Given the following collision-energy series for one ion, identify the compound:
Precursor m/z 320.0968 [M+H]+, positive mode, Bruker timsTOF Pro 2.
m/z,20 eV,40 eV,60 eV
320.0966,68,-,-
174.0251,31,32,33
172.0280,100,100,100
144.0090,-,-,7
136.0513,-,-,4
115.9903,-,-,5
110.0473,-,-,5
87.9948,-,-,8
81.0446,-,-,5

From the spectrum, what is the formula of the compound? C16H15ClFN3O. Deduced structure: Cn1ncc(N2CC=C(c3ccc(F)cc3)CC2)c(Cl)c1=O.
